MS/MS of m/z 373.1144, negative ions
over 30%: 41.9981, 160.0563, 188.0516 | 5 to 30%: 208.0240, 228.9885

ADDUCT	[M-H]-
FORMULA	C18H19FN4O2S
SMILES	CCc1nn(C)cc1NC(=O)Cn1c(-c2ccc(F)cc2)c(C)sc1=O
INSTRUMENT	Orbitrap ID-X
COLLISION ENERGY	NCE 60%
